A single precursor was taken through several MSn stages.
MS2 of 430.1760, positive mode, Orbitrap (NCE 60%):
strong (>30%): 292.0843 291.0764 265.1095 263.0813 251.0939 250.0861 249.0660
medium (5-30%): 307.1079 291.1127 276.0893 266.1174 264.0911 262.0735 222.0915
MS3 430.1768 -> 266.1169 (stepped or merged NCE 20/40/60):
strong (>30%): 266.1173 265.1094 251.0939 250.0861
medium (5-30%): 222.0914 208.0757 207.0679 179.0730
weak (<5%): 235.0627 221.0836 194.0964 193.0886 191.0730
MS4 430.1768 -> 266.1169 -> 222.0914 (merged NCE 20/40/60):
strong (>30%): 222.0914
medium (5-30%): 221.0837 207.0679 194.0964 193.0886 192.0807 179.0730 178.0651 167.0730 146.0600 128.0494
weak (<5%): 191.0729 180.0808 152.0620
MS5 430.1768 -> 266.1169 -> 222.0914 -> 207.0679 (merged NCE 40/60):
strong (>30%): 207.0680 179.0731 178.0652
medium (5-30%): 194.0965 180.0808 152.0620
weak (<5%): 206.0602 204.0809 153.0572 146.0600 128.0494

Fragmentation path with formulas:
C25H24N3O4+ -(C8H8N2O2)-> C17H16NO2+ -(C2H4O)-> C15H12NO+ -(CH3)-> C14H9NO+
Give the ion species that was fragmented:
[M+H]+
Elemental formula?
C25H23N3O4
Best-matching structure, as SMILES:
COc1ccc(-c2cc(C(=O)NN=C(C)c3ccc(C)o3)c3ccccc3n2)c(OC)c1
